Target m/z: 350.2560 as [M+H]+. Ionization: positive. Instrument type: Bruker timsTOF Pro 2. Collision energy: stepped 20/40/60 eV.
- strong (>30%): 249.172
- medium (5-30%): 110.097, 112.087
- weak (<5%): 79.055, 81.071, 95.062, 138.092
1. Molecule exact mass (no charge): 349.2478
2. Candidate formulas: C16H36N3O3P (-2.0 ppm), C18H31N5O2 (+2.7 ppm), C15H35N5O2S (-6.9 ppm), C16H30F3N5 (+9.7 ppm); 11 CHNOPSFCl formulas within 10 ppm
3. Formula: C18H31N5O2
4. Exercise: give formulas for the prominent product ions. 249.172 C13H21N4O+, 112.087 C5H10N3+, 110.097 C7H12N+
5. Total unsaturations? 6
6. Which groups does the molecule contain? amide, secondary amine, pyrazole
7. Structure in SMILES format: C1CCC(NCC(=O)Nc2c(C)n[nH]c2C)(C(=O)N(CC)CC)CC1
8. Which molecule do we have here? 1-({[(3,5-dimethyl-1H-pyrazol-4-yl)carbamoyl]methyl}amino)-N,N-diethylcyclohexane-1-carboxamide
